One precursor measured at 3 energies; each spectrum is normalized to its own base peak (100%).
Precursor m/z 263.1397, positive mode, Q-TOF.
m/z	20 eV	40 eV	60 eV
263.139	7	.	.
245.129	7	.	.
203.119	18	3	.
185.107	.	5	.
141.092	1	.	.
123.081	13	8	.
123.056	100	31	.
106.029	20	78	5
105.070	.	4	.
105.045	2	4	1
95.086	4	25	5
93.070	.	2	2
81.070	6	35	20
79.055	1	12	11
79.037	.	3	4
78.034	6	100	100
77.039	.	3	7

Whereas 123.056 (C6H7N2O+) is the most intense fragment under gentle conditions, 78.034 (C5H4N+) prevails under harsh ones.
Adduct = [M+H]+
Fragments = 203.119 C12H15N2O+; 123.081 C8H11O+; 123.056 C6H7N2O+; 106.029 C6H4NO+; 95.086 C7H11+; 81.070 C6H9+; 79.055 C6H7+; 78.034 C5H4N+
Formula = C14H18N2O3
Smiles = O=C(O)CC1(NC(=O)c2ccccn2)CCCCC1
